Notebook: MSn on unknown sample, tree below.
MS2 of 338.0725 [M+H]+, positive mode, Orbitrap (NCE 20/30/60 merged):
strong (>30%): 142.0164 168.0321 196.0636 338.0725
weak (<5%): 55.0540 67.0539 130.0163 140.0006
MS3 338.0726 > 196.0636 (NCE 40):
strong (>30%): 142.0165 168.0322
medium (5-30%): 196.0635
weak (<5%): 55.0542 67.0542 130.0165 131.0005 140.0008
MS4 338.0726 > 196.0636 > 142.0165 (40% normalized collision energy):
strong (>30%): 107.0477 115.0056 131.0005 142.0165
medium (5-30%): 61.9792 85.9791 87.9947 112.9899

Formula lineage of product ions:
C15H17ClN3O2S+ -(C6H6O2S)-> C9H11ClN3+ -(C4H6)-> C5H5ClN3+
1. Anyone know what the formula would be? C15H16ClN3O2S
2. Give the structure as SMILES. O=S(=O)(c1ccccc1)C1CCN(c2ncc(Cl)cn2)CC1
